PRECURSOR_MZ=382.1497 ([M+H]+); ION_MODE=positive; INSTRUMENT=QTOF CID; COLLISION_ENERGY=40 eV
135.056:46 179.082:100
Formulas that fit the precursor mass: C19H27NO3S2 (-2.1 ppm), C17H18F3N5O2 (+3.1 ppm), C12H19ClF3N9 (+5.3 ppm), C18H30Cl2FNS (-9.4 ppm); 100 CHNOPSFCl formulas within 10 ppm
Write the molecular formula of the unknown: C17H18F3N5O2
Product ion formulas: 179.082 C9H11N2O2+
Hydrogen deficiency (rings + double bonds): 10
Which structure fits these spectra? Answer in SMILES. N1(C(=O)c2n[nH]c3c2CC(C)OC3C)CCc2nc(C(F)(F)F)ncc2C1
